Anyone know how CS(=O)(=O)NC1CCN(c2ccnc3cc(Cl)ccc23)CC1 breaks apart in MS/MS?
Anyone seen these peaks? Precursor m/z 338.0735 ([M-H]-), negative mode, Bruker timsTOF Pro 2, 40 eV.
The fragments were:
strong, >30%: 120.0128 93.9980
medium, 5-30%: 78.9865 338.0720 104.9901 78.9734 177.0207
weak, <5%: 203.0404
CCS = 182.5
